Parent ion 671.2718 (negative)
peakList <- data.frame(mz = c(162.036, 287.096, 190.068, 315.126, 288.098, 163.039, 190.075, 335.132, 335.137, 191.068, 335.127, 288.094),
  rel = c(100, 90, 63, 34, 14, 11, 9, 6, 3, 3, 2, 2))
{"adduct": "[2M-H]-", "neutral_mass": "336.1398", "formula": "C16H18F2N4O2", "fragments": "315.126 C16H16FN4O2-, 190.068 C11H9FNO-, 162.036 C9H5FNO-", "rdbe": "9", "groups": "amide; benzene ring; aryl fluoride", "smiles": "O=C(NCCCc1nc(=O)[nH][nH]1)C1(c2ccc(F)cc2F)CCC1", "instrument": "Bruker timsTOF Pro 2", "collision_energy": "60 eV", "ccs": "243.1"}
